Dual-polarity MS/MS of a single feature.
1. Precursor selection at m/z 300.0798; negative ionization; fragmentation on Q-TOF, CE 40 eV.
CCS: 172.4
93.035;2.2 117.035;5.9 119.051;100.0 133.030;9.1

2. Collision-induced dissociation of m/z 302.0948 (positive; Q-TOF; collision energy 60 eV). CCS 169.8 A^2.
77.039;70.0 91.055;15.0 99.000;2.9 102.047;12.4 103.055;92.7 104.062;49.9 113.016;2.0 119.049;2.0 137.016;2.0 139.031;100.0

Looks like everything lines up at 301.0871 from 300.0798 as [M-H]-; 301.0875 from 302.0948 as [M+H]+ neutral.
{"formula": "C17H16ClNO2", "fragments": "from the [M-H]- precursor, 133.030 C8H5O2-, 119.051 C8H7O-, 117.035 C8H5O-", "smiles": "C(NC(=O)C1COc2ccccc21)c1cc(Cl)ccc1C"}
